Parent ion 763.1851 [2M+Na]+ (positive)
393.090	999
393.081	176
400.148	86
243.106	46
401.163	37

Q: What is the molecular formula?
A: C19H18N2O4S
Q: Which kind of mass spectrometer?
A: Bruker timsTOF Pro 2
Q: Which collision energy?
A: 20/40/60 eV combined
Q: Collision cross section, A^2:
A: 257.3
